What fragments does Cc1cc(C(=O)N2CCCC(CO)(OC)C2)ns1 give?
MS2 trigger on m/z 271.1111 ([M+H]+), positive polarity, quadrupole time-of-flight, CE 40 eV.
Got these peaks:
70.9956;4 / 98.0063;39 (C4H4NS+) / 100.0222;3 (C4H6NS+) / 110.0605;5 (C6H8NO+) / 126.0011;100 (C5H4NOS+) / 209.0749;2 (C10H13N2OS+)
